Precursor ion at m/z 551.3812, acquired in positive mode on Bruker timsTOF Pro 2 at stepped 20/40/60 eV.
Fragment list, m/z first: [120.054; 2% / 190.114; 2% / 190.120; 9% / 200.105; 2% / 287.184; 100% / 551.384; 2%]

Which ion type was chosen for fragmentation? [2M+Na]+. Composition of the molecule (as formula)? C14H24N4O. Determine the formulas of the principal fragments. 287.184 C14H24N4NaO+, 190.120 C10H17NNaO+. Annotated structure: n1(C)cnnc1CC1(O)CCCN(CC=C(C)C)C1.
